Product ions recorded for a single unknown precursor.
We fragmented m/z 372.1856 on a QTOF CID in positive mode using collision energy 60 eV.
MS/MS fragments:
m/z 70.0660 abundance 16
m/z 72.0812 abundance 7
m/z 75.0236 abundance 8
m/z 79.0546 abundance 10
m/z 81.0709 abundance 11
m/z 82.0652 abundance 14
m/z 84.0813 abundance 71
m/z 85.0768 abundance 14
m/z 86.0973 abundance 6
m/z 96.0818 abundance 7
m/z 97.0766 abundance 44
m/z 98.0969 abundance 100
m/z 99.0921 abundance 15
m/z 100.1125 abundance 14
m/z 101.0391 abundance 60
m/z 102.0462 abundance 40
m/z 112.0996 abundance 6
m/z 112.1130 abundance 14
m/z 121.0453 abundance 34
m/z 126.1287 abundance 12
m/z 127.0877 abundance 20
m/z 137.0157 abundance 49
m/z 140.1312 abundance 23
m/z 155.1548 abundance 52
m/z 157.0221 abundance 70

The [M+H]+ assignment implies a neutral mass of 372.1856 - 1.0073 = 371.1783 Da.
Mass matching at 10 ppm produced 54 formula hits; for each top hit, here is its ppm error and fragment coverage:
C18H27ClFN3O2 +2.0 ppm, 100%
C16H23F2N5O3 +3.8 ppm, 100%
C19H22FN5O2 +6.9 ppm, 100%
C21H23F2N3O -7.0 ppm, 100%
Explained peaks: C18H27ClFN3O2 ties C16H23F2N5O3. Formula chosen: C18H27ClFN3O2 (+2.0 ppm, RDBE 6).
Sub-formulas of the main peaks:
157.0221 C8H7ClF+, loss of C10H21N3O2
155.1548 C9H19N2+, loss of C9H9ClFNO2
137.0157 C8H6Cl+, loss of C10H22FN3O2
98.0969 C6H12N+, loss of C12H16ClFN2O2
84.0813 C5H10N+, loss of C13H18ClFN2O2
In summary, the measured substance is Clc1cccc(F)c1C(C)NC(=O)N1CCN(CC(C)(C)O)C(C)C1, of composition C18H27ClFN3O2.
